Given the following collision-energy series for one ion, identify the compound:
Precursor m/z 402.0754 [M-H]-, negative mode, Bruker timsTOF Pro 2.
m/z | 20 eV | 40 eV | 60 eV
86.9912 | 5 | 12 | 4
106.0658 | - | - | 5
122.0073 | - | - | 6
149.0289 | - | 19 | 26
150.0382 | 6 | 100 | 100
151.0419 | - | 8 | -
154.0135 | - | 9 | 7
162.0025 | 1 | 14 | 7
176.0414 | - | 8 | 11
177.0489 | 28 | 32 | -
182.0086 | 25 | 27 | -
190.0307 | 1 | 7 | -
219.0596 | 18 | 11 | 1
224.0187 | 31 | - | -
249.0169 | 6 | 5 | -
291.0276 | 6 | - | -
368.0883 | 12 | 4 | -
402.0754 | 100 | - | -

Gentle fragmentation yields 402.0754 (C19H17FN3O2S2-) as the main ion, while stronger fragmentation makes 150.0382 (C8H8NS-) the main ion.
Fragmentation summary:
219.0596 C11H11N2OS-, 182.0086 C8H5FNOS-, 177.0489 C9H9N2S-, 176.0414 C9H8N2S-, 150.0382 C8H8NS-, 86.9912 C3H3OS-
Formula:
C19H18FN3O2S2
Connectivity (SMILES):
O=C(CSCc1nc2sc3c(c2c(=O)[nH]1)CCCC3)Nc1ccc(F)cc1
